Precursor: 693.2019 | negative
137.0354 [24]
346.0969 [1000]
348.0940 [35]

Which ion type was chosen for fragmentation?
[2M-H]-
Which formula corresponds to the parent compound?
C17H18ClN3O3
Q: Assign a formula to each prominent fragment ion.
346.0969 C17H17ClN3O3-
Any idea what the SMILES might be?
COc1ccc(Cl)cc1N1CCC(NC(=O)c2cc[nH]c(=O)c2)C1
Instrument:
Bruker timsTOF Pro 2
Which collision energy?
stepped 20/40/60 eV
CCS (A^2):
255.3
